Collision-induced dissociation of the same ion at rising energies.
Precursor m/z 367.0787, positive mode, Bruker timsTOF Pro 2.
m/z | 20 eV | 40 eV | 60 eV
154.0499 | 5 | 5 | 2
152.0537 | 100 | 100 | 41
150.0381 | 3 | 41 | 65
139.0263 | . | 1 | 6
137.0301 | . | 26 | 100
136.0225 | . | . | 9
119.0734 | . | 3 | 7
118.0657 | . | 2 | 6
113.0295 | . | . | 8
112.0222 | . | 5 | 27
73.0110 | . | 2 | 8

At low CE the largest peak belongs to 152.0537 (C8H10NS+); by high CE, 137.0301 (C7H7NS+) is largest.
What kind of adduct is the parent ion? [M+H]+
Formula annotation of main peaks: 152.0537 C8H10NS+; 150.0381 C8H8NS+; 137.0301 C7H7NS+; 112.0222 C5H6NS+
Which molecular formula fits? C16H18N2O4S2
Write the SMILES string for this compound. Cc1cnc(C(NS(=O)(=O)c2cccc3c2OCCO3)C2CC2)s1
